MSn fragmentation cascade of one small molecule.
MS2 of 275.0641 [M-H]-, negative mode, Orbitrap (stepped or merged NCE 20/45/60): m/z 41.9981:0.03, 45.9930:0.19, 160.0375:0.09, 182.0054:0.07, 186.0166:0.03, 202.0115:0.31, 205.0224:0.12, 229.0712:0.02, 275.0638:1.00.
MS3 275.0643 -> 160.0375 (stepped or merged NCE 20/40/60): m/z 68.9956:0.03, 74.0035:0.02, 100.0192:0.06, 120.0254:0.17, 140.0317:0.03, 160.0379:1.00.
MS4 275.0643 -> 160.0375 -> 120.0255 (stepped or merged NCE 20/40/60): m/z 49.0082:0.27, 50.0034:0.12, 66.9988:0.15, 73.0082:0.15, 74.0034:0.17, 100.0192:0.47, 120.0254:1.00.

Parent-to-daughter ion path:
C11H10F3N2O3- -(C4H5NO3)-> C7H5F3N- -(F2H2)-> C7H3FN-
1. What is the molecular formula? C11H11F3N2O3
2. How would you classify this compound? Benzenoids > Benzene and substituted derivatives > Trifluoromethylbenzenes
3. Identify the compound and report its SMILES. O=C(Nc1ccc([N+](=O)[O-])c(C(F)(F)F)c1)C(C)C
4. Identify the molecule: flutamide
